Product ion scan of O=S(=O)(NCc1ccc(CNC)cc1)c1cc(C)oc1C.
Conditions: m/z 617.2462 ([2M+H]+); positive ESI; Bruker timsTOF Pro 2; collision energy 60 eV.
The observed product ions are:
over 30%: 120.0804,159.0117
5 to 30%: 91.0555,105.0687,105.0734,111.0423,118.0667,120.0831,143.0162,159.0078
up to 5%: 92.0495,249.0593
